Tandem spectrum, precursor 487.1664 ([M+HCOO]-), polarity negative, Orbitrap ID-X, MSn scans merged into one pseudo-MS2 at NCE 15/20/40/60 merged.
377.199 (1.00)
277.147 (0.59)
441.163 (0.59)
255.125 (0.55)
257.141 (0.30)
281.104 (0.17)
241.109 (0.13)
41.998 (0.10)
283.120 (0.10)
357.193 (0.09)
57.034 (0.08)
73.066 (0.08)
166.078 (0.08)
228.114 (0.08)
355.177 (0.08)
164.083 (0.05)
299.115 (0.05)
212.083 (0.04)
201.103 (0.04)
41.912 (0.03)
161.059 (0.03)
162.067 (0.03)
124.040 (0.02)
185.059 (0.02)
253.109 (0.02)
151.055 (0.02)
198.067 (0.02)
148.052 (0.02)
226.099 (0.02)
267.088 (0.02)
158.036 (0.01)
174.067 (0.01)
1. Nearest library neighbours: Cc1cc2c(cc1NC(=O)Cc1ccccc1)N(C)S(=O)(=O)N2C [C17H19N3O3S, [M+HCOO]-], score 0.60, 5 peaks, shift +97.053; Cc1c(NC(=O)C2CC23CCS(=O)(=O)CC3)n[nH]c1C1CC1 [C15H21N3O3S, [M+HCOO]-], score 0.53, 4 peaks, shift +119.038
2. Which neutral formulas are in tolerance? C18H29ClF2N2O6 (-0.1 ppm), C19H27FN4O5S (-1.0 ppm), C17H21F3N8O3 (-1.5 ppm), C21H37Cl2FS2 (-3.6 ppm); 106 CHNOPSFCl formulas within 5 ppm
3. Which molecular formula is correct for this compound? C19H27FN4O5S
4. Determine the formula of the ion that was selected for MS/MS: C20H28FN4O7S-
5. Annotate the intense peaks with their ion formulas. 441.163 C19H26FN4O5S-, 377.199 C19H26FN4O3-, 277.147 C14H18FN4O-
6. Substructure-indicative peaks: 41.998 = cyanate
7. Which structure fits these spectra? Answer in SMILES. CN1c2cc(F)c(NC(=O)C3CCCN(C(=O)OC(C)(C)C)C3)cc2N(C)S1(=O)=O
